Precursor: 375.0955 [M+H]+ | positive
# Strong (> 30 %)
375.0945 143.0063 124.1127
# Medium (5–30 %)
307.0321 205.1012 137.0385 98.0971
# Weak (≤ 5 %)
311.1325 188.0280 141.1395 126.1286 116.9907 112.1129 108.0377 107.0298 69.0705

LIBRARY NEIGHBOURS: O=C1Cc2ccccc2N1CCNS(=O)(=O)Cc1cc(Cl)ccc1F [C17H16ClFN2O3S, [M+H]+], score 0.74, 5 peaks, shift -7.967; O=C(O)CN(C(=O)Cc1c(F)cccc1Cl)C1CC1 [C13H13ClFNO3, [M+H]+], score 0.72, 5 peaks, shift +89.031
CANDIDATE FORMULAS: C10H16F2N4O9 (-0.8 ppm), C16H20ClFN2O3S (+4.0 ppm), C14H28ClO3PS2 (-6.4 ppm), C11H20F5O6P (-9.5 ppm), C15H17F3N4S2 (+9.5 ppm); 157 CHNOPSFCl formulas within 10 ppm
FORMULA: C16H20ClFN2O3S
FRAGMENTS: 307.0321 C11H13ClFN2O3S+, 143.0063 C7H5ClF+, 107.0298 C7H4F+
SMILES: Fc1cccc(Cl)c1CC(=O)N1CC(S(=O)(=O)NC2CCCC2)C1
INSTRUMENT: Bruker timsTOF Pro 2
COLLISION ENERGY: 20/40/60 eV combined
CCS: 185.2
